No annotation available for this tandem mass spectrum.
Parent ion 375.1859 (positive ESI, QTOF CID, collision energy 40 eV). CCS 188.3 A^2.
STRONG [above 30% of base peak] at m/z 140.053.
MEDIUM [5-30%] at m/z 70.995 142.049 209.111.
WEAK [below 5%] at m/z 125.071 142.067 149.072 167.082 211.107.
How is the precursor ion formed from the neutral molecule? [M+H]+
Elemental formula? C19H26N4O2S
2D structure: CC(=O)NCc1cc(OC2CCN(Cc3csc(C(C)C)n3)C2)ccn1
